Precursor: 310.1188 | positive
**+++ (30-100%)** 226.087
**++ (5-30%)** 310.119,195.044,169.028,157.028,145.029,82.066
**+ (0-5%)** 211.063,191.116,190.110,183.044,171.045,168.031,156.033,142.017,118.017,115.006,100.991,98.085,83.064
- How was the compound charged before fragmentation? [M+H]+
- What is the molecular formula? C12H16ClN7O
- Assigned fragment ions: 226.087 C9H13ClN5+; 195.044 C8H8ClN4+; 169.028 C6H6ClN4+; 157.028 C5H6ClN4+; 145.029 C4H6ClN4+; 142.017 C5H5ClN3+; 82.066 C5H8N+
- Functional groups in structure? tertiary amine, piperazine, pyrimidine, aryl chloride
- Structural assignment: Cc1noc(C2CN(c3ncnc(N)c3Cl)CCN2C)n1
- MS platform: Bruker timsTOF Pro 2
- Which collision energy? stepped 20/40/60 eV
- Collision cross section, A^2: 164.6
